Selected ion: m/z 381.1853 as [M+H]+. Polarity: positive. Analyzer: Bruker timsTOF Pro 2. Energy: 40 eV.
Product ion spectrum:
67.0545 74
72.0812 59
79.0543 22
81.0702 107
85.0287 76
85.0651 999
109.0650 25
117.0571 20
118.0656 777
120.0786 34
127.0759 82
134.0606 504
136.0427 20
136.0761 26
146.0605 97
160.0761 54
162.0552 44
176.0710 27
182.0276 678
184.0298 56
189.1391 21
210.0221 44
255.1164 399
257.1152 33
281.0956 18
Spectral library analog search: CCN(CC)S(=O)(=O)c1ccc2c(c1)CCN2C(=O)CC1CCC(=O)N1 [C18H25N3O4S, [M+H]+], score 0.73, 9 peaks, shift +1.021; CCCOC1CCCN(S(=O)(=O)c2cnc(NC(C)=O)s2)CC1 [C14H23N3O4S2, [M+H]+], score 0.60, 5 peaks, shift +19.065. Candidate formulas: C12H28N8O2S2 (+0.9 ppm), C24H25FO3 (-2.0 ppm), C19H28N2O4S (+2.7 ppm), C22H24F4O (+4.5 ppm), C16H30ClFN4OS (-8.6 ppm); 78 CHNOPSFCl formulas within 10 ppm. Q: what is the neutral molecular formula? C19H28N2O4S. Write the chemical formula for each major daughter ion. 182.0276 C8H8NO2S+, 118.0656 C8H8N+, 85.0651 C5H9O+. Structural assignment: C1Cc2cc(S(=O)(=O)N(CC)CC)ccc2N1C(=O)CC1CCCCO1.
